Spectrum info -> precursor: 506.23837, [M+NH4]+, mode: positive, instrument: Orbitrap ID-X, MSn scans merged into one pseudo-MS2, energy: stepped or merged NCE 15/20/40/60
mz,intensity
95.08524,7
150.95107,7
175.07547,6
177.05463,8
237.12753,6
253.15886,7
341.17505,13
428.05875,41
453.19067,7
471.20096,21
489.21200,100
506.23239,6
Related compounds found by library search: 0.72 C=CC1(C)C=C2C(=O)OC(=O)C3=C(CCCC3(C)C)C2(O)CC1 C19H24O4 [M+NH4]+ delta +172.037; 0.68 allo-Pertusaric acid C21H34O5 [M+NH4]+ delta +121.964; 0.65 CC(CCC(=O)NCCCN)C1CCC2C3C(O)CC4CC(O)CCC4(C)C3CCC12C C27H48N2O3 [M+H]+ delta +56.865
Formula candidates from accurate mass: C26H32O9 (-0.2 ppm), C19H29F5N4O5 (-2.6 ppm), C19H28F3N8O2P (+4.2 ppm); 139 CHNOPSFCl formulas within 5 ppm
Proposed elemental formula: C26H32O9
Q: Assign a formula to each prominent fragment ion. 489.21200 C26H33O9+; 471.20096 C26H31O8+; 453.19067 C26H29O7+; 341.17505 C21H25O4+; 253.15886 C18H21O+; 237.12753 C17H17O+; 177.05463 C10H9O3+; 95.08524 C7H11+
What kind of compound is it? Steroid lactones
Which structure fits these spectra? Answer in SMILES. C=C1CC2(O)C3(C)CCC(=O)C(C)(C)C3=C(O)C(=O)C2(C)C2C(=O)OC(C)(C(=O)OC)C(=O)C12C
What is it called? Terretonin
Known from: Aspergillus terreus
